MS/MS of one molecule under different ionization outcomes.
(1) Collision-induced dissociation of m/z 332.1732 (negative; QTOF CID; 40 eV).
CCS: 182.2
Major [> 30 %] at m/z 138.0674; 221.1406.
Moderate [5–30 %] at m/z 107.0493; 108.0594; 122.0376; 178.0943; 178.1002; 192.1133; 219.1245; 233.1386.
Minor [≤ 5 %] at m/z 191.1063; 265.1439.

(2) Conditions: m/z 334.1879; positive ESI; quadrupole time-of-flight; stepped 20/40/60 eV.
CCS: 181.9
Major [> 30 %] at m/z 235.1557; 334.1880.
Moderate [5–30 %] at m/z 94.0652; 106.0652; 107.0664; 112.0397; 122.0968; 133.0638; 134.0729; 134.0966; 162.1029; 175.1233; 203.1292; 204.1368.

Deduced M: 333.1805 from 332.1732 as [M-H]-, 333.1806 from 334.1879 as [M+H]+.
1. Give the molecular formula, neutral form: C16H23N5O3
2. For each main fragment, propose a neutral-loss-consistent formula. from the [M-H]- precursor, 221.1406 C11H17N4O-, 219.1245 C11H15N4O-, 192.1133 C10H14N3O-, 178.1002 C9H12N3O-, 138.0674 C6H8N3O-
3. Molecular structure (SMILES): COCc1n[nH]c(C2CN(Cc3cc(OC)no3)CC2C2CC2)n1
